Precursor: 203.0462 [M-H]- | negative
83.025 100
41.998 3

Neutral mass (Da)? 204.0535. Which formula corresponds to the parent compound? C10H8N2O3. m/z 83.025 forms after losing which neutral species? C7H4O2. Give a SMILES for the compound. O=C(O)c1cccc(-n2cc[nH]c2=O)c1. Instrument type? Orbitrap ID-X. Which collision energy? 60% (normalized).
